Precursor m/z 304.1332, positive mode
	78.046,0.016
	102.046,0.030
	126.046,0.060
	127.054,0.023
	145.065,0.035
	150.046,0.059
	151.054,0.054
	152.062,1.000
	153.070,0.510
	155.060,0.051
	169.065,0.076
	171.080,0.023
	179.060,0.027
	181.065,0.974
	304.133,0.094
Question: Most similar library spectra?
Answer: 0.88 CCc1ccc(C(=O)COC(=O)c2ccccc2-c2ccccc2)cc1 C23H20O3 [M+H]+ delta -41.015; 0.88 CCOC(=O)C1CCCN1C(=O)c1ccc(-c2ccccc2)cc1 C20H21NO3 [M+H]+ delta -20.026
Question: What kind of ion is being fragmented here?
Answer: [M+H-H2O]+
Question: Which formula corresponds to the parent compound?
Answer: C20H19NO3
Question: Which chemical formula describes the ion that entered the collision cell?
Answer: C20H18NO2+
Question: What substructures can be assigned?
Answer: amide, alcohol, benzene ring, furan
Question: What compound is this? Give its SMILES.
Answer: CC(O)(CNC(=O)c1ccc(-c2ccccc2)cc1)c1ccco1
Question: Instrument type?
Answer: Orbitrap ID-X, MSn scans merged into one pseudo-MS2
Question: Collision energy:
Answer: NCE 20/30/40/60 merged
